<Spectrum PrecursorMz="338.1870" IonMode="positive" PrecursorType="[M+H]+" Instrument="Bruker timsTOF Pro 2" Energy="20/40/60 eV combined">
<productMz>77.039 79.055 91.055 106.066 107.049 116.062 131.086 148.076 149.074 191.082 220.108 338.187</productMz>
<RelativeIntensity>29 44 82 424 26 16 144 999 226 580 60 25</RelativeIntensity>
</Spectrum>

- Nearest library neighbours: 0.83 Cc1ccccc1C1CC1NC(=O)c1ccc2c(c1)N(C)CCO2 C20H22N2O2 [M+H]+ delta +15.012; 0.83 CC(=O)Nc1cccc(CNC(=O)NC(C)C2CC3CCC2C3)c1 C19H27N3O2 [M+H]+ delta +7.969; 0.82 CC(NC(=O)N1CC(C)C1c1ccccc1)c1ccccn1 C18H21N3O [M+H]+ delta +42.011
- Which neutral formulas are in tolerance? C12H25ClFN7O (+1.2 ppm), C20H23N3O2 (+2.1 ppm), C19H28ClNO2 (-3.4 ppm), C15H24ClN7 (+4.6 ppm); 30 CHNOPSFCl formulas within 10 ppm
- Which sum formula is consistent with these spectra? C20H23N3O2
- SMILES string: CC(=O)Nc1cccc(CNC(=O)N2CC(C)C2c2ccccc2)c1
